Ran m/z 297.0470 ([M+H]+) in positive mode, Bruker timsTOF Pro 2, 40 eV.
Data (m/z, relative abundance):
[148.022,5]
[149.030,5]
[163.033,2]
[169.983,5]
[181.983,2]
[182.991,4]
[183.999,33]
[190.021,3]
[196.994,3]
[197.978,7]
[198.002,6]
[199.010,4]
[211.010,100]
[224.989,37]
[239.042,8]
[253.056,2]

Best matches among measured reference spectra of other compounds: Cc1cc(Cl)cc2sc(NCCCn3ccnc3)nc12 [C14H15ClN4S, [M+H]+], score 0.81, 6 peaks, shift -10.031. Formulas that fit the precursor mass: C10H14ClFN2O3S (-0.2 ppm), C9H14FN2O4PS (+0.4 ppm), C9H16Cl2F2O4 (+1.2 ppm), C13H13ClN2O2S (+3.7 ppm), C7H13Cl2F3N4O (-7.2 ppm); 74 CHNOPSFCl formulas within 10 ppm. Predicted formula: C13H13ClN2O2S. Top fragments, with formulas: 224.989 C9H6ClN2OS+, 211.010 C9H8ClN2S+, 183.999 C8H7ClNS+. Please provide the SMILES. Cc1ccc(Cl)c2sc(NC(=O)C3(C)COC3)nc12. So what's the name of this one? N-(7-chloro-4-methyl-1,3-benzothiazol-2-yl)-3-methyloxetane-3-carboxamide.
